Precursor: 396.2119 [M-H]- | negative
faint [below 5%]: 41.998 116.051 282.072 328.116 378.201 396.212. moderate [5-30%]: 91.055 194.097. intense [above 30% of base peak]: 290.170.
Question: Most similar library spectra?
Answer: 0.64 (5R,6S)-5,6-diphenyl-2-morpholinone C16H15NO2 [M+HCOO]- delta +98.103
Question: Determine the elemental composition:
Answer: C23H31N3OS
Question: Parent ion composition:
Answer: C23H30N3OS-
Question: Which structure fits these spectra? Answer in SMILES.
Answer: CN(C)C1CCCCC1NC(=S)NC(c1ccccc1)C(O)c1ccccc1
Question: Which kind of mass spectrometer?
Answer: Orbitrap ID-X, MSn scans merged into one pseudo-MS2
Question: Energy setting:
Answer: stepped or merged NCE 15/20/40/60
